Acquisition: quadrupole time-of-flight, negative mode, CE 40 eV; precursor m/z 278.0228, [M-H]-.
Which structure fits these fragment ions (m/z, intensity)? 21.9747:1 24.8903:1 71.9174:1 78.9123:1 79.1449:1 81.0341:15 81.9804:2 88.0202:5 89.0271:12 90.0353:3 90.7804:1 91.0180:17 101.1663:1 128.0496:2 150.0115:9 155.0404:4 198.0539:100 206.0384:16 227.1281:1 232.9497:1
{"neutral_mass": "279.0298", "precursor_ion": "C13H9ClNO4-", "fragments": "206.0384 C11H9ClNO-; 91.0180 C6H3O-; 81.0341 C5H5O-", "formula": "C13H10ClNO4", "rdbe": "9", "groups": "carboxylic acid, amide, benzene ring, furan, aryl chloride", "smiles": "Cc1ccc(C(=O)Nc2cc(Cl)cc(C(=O)O)c2)o1", "name": "3-chloro-5-(5-methylfuran-2-amido)benzoic acid"}
